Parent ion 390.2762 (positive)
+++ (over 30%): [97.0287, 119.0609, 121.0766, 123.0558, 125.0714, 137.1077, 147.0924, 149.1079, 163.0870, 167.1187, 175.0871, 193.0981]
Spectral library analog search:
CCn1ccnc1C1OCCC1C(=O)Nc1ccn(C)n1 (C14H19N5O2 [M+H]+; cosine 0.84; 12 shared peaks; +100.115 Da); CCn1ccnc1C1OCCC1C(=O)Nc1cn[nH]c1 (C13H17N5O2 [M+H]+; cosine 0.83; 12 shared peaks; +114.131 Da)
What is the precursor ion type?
[M+H]+
Formulas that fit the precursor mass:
C20H40NO4P (-1.5 ppm), C22H35N3O3 (+2.8 ppm), C19H36F5NO (-7.1 ppm), C18H31N9O (+9.7 ppm); 22 CHNOPSFCl formulas within 10 ppm
What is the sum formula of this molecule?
C22H35N3O3
Proposed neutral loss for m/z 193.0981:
C12H23NO
How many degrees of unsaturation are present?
7
Any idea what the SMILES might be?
CCn1ccnc1C1OCCC1C(=O)N(CC1CCCO1)C1CCC(C)CC1
MS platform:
Bruker timsTOF Pro 2
CE:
60 eV
CCS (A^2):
195.1
